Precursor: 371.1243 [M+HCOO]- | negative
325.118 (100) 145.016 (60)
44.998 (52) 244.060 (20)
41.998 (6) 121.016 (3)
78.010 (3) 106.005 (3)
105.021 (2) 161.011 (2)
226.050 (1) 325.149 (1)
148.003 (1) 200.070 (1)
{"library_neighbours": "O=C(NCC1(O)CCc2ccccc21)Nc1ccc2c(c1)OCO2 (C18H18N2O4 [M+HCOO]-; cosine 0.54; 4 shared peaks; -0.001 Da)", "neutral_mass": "326.1267", "formula": "C18H18N2O4", "fragments": "325.118 C18H17N2O4-; 145.016 C8H3NO2-; 121.016 C6H3NO2-; 78.010 C5H2O-; 41.998 CNO-", "groups": "amide, imide, benzene ring, furan", "smiles": "CC(C)CNC(=O)c1ccc2c(c1)C(=O)N(Cc1ccco1)C2=O", "name": "2-(2-furylmethyl)-N-isobutyl-1,3-dioxo-5-isoindolinecarboxamide", "instrument": "Orbitrap ID-X", "collision_energy": "NCE 15/20/60 merged"}
